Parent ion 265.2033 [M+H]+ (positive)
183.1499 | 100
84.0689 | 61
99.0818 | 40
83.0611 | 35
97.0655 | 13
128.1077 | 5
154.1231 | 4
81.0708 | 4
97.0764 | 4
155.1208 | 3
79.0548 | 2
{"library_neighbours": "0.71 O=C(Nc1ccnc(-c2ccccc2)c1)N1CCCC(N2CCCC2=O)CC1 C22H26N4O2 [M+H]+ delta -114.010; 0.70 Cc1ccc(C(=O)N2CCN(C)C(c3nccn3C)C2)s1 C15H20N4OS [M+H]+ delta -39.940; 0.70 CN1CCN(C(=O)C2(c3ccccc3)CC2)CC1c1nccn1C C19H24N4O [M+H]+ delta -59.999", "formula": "C14H24N4O", "fragments": "183.1499 C10H19N2O+, 154.1231 C9H16NO+, 128.1077 C7H14NO+, 99.0818 C6H11O+, 97.0655 C6H9O+, 84.0689 C4H8N2+, 83.0611 C4H7N2+, 81.0708 C6H9+", "smiles": "Cn1ccnc1C1CNCCN1CC1CCOCC1", "instrument": "Bruker timsTOF Pro 2", "collision_energy": "40 eV", "ccs": "165.2"}
